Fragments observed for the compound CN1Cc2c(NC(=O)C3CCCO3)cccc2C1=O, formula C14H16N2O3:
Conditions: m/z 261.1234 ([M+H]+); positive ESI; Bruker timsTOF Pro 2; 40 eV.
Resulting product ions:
<peaks>
- 163.0872 (100) = C9H11N2O+;
- 130.0660 (83) = C9H8N+;
- 189.0666 (81) = C10H9N2O2+;
- 202.0854 (78) = C12H12NO2+;
- 233.1292 (57) = C13H17N2O2+;
- 261.1247 (38) = C14H17N2O3+;
- 106.0656 (37) = C7H8N+;
- 134.0603 (37) = C8H8NO+;
- 158.0977 (32) = C11H12N+;
- 162.0791 (31) = C9H10N2O+;
- 147.0682 (22) = C9H9NO+;
- 187.0874 (22) = C11H11N2O+;
- 143.0731 (19) = C10H9N+;
- 161.0709 (17) = C9H9N2O+;
- 156.0815 (17) = C11H10N+;
- 160.0405 (15) = C9H6NO2+;
- 184.0762 (15) = C12H10NO+;
- 146.0609 (13) = C9H8NO+;
- 132.0451 (13) = C8H6NO+;
- 117.0582 (12) = C8H7N+
</peaks>
CCS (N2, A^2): 161.0
